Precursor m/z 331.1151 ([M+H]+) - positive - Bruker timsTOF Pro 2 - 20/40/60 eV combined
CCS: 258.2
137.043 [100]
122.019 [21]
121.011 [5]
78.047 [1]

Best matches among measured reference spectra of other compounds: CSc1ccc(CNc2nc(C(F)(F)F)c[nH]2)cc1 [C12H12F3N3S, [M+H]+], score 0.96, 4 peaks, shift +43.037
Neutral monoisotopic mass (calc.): 330.1072
Provide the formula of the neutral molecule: C14H22N2O3S2
Groups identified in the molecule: secondary amine, sulfonamide, thioether, benzene ring, morpholine
Structure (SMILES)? CSc1ccc(CNCCS(=O)(=O)N2CCOCC2)cc1
Which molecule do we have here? {[4-(methylsulfanyl)phenyl]methyl}[2-(morpholine-4-sulfonyl)ethyl]amine
